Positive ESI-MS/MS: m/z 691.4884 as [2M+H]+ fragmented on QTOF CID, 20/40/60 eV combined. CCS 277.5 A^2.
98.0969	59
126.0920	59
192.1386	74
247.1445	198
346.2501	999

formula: C20H31N3O2
smiles: CC1CCCCN1C(=O)NCc1ccc(OC2CCN(C)CC2)cc1
